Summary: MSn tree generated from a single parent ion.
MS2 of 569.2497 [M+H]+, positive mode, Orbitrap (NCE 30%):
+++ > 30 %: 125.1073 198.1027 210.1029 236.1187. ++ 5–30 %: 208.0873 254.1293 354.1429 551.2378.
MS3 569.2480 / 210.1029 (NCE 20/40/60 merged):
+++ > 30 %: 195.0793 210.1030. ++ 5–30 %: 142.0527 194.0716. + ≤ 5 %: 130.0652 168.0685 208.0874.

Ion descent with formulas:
C29H32F3N6O3+, minus C16H20F3N3O3 gives C13H12N3+
- Formula: C29H31F3N6O3
- Best-matching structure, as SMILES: O=C(NCC(=O)N1CCC(NC2CCC(O)(c3ccc(-c4ncccn4)cn3)CC2)C1)c1cccc(C(F)(F)F)c1
